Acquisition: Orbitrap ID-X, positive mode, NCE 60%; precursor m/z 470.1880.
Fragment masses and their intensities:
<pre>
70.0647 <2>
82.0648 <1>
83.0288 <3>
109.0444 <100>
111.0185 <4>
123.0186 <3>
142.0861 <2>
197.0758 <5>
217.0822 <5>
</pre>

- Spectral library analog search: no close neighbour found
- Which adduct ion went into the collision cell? [M+H]+
- Possible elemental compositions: C25H25F2N3O4 (-1.3 ppm), C20H25F6N3O3 (+1.5 ppm), C17H32N3O10P (-3.9 ppm); 123 CHNOPSFCl formulas within 5 ppm
- Provide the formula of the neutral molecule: C25H25F2N3O4
- Precursor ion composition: C25H26F2N3O4+
- Assign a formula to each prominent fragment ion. 109.0444 C7H6F+
- Connectivity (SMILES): COC(=O)C1CCN(C(=O)c2cn(Cc3cccc(F)c3)nc2OCc2cccc(F)c2)CC1
